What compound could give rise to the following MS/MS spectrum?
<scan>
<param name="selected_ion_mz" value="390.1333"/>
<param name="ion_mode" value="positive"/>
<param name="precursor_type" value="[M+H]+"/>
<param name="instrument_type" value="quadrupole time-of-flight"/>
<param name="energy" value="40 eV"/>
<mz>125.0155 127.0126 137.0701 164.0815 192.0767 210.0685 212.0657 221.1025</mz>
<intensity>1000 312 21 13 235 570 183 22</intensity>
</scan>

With [M+H]+ as the ion type, we get M = 390.1333 - 1.0073 = 389.1260.
Searched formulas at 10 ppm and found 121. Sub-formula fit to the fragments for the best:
C13H17F2N7O5 +0.3 ppm, 100%
C15H23N3O7S +0.9 ppm, 100%
C18H20ClN5O3 +1.4 ppm, 100%
C17H20N5O4P +1.9 ppm, 100%
C14H21F2N7S2 -2.0 ppm, 100%
Peak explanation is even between C18H20ClN5O3 and C13H17F2N7O5. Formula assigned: C18H20ClN5O3 (+1.4 ppm, RDBE 11).
Annotated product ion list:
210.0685 C11H13ClNO+, loss of C7H8N4O2
192.0767 C9H10N3O2+, loss of C9H11ClN2O
125.0155 C7H6Cl+, loss of C11H15N5O3; chlorobenzyl
Product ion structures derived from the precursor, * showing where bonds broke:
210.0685 *CCCC(=O)NCc1cccc(Cl)c1
125.0155 *Cc1cccc(Cl)c1
On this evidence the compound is N-[(3-chlorophenyl)methyl]-4-(1,3-dimethyl-2,6-dioxo-2,3,6,7-tetrahydro-1H-purin-7-yl)butanamide (C18H20ClN5O3), SMILES Cn1c(=O)c2c(ncn2CCCC(=O)NCc2cccc(Cl)c2)n(C)c1=O.
